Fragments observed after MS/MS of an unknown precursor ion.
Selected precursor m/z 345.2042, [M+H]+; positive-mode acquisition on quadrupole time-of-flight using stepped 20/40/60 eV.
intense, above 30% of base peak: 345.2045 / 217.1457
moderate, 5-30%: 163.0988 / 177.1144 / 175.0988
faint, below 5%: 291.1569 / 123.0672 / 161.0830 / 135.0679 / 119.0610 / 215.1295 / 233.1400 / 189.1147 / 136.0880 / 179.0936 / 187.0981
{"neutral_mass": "344.1961", "precursor_ion": "C17H25N6O2+", "fragments": "217.1457 C12H17N4+; 177.1144 C9H13N4+; 163.0988 C8H11N4+", "formula": "C17H24N6O2", "rdbe": "9", "groups": "alcohol, aniline nitrogen, pyrrolidine, pyrazole, pyrimidine", "smiles": "CCn1cc(OC2CN(c3cc(NCC4CC4)ncn3)CC2O)cn1"}
